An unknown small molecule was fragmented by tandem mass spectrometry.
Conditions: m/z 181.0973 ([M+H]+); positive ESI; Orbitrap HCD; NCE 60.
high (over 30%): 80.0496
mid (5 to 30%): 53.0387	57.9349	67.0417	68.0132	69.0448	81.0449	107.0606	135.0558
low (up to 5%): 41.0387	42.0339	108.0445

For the [M+H]+ case the neutral comes to 181.0973 - 1.0073 = 180.0900 Da.
The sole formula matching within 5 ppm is C9H12N2O2, at +0.8 ppm with RDBE 5.
Here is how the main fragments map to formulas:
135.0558 C7H7N2O+, loss of C2H6O
108.0445 C6H6NO+, loss of C3H7NO
107.0606 C6H7N2+, loss of C3H6O2 (methyl acetate or propionic acid)
81.0449 C4H5N2+, loss of C5H8O2
80.0496 C5H6N+, loss of C4H7NO2
69.0448 C3H5N2+, loss of C6H8O2
41.0387 C3H5+, loss of C6H8N2O2
Spectrum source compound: CCn1cc(C(=O)O)c(C2CC2)n1, C9H12N2O2.
